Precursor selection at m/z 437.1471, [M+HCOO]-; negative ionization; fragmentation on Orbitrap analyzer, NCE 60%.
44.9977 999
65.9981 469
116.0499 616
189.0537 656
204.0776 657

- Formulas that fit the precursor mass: C21H20N4O4 (+1.1 ppm), C17H25FO9 (+1.6 ppm), C15H30F2O5S2 (-3.5 ppm); 68 CHNOPSFCl formulas within 5 ppm
- Anyone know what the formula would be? C21H20N4O4
- Assigned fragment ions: 204.0776 C10H10N3O2-, 189.0537 C9H7N3O2-, 116.0499 C8H6N-, 65.9981 C3NO-
- 2D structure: c1(NC(=O)Cc2noc(C3Cc4ccccc4N3C(C)=O)n2)ccccc1OC
